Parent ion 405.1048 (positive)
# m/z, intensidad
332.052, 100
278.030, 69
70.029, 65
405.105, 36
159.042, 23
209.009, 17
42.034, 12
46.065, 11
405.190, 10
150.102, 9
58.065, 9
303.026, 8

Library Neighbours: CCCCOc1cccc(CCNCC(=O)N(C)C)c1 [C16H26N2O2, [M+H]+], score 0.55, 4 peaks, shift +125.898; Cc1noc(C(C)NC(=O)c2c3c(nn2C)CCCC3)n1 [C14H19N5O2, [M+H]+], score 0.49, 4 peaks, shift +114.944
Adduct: [M+H]+
Neutral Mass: 404.0975
Formula: C15H16ClF3N6O2
Smiles: CN(C)C(=O)Cn1nc2n(c1=O)CCN(c1ncc(C(F)(F)F)cc1Cl)C2
Instrument: Orbitrap ID-X, MSn scans merged into one pseudo-MS2
Collision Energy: merged NCE 20/30/40/60
